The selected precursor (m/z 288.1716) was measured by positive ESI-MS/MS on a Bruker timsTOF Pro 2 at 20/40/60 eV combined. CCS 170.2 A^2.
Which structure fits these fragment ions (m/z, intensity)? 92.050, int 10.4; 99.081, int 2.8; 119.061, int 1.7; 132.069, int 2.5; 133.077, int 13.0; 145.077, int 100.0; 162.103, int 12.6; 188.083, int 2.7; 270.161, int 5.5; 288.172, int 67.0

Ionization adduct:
[M+H]+
Empirical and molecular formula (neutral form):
C16H21N3O2
Any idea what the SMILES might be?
CC1OCCCC1C(=O)NCCc1nc2ccccc2[nH]1
